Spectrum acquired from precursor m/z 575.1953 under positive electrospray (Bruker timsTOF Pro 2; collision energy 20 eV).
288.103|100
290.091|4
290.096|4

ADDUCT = [2M+H]+
FORMULA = C11H17N3O4S
